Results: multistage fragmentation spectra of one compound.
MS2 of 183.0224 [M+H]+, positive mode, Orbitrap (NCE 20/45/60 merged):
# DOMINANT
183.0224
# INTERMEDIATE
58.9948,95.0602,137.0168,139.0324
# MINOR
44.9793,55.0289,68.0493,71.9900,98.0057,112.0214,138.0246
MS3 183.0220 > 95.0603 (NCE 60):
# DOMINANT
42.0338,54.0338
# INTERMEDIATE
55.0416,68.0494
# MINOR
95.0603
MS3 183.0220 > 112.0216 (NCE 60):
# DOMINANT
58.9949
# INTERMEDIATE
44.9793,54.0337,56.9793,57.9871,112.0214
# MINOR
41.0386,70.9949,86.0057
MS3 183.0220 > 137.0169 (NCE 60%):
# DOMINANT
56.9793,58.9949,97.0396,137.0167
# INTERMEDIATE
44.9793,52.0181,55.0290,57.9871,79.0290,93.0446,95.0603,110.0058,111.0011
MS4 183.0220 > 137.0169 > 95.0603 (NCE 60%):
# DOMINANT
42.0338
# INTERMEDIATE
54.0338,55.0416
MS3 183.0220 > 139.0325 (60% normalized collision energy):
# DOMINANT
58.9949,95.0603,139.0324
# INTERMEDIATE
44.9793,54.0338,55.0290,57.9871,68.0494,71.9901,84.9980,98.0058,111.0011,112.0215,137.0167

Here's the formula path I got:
C7H7N2O2S+ -(CH2O2)-> C6H5N2S+
C7H7N2O2S+ -(CO2)-> C6H7N2S+
1. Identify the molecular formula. C7H6N2O2S
2. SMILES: c1csc2nc(C)c(C(=O)O)n12
